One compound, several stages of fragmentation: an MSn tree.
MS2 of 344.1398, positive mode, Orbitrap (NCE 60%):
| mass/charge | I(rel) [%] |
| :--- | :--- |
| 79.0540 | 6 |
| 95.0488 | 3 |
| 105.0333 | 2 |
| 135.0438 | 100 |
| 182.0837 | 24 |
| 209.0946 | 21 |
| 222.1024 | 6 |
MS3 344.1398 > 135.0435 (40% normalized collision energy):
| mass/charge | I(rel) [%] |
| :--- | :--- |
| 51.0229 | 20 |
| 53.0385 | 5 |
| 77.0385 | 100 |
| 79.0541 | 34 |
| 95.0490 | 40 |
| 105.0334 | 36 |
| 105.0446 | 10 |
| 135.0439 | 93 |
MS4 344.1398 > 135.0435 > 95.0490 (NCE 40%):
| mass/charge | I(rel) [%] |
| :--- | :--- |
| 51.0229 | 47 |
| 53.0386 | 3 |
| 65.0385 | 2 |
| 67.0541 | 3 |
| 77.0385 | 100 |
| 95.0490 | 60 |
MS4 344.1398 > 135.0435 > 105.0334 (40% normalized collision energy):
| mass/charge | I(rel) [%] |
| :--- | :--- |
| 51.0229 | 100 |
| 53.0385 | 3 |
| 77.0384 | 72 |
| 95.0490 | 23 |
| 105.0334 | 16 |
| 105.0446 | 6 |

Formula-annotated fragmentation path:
C21H18N3O2+ -(C13H11N3)-> C8H7O2+ -(C2O)-> C6H7O+
C21H18N3O2+ -(C13H11N3)-> C8H7O2+ -(CH2O)-> C7H5O+
Q: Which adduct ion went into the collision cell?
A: [M+H]+
Q: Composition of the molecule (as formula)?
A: C21H17N3O2
Q: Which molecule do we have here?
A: 3-(1H-benzimidazol-2-yl)-N-(1,3-benzodioxol-5-ylmethyl)aniline
Q: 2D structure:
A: c1cc(NCc2ccc3c(c2)OCO3)cc(-c2nc3ccccc3[nH]2)c1
